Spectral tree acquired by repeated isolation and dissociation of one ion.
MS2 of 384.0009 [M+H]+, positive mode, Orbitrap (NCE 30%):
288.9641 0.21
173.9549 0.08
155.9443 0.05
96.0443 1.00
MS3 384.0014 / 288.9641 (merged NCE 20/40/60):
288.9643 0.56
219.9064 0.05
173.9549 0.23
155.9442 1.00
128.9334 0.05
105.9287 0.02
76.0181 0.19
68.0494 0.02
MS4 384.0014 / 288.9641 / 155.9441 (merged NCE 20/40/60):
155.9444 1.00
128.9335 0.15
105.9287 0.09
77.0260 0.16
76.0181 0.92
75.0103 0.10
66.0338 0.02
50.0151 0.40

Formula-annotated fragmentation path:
C14H15BrN3O3S+, minus C5H5NO gives C9H10BrN2O2S+, minus C4H7NO2S gives C5H3BrN+
{"formula": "C14H14BrN3O3S", "smiles": "O=S(=O)(c1cncc(Br)c1)N1CCC(Oc2ccncc2)C1"}
